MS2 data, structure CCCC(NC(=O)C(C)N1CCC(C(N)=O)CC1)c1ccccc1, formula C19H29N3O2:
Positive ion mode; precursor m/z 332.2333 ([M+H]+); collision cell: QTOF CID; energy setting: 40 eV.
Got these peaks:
m/z: 91.055,110.097,112.076,138.092,155.119
Intensity: 25,11,4,35,100
annotation: C7H7+,C7H12N+,C6H10NO+,C8H12NO+,C8H15N2O+
Ion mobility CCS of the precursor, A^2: 188.9
